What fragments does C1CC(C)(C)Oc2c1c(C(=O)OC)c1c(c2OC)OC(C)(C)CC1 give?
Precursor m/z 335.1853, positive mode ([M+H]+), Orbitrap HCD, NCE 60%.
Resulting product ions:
DOMINANT (30-100%): m/z 69.0696, 197.0443, 217.0496, 232.0731, 247.0966
INTERMEDIATE (5-30%): m/z 159.0804, 187.0753, 231.0654
